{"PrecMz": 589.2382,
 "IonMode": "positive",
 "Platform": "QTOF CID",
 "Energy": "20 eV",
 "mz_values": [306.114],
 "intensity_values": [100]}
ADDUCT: [2M+Na]+
FORMULA: C14H21NO3S
PRECURSOR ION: C28H42N2NaO6S2+
FRAGMENTS: 306.114 C14H21NNaO3S+
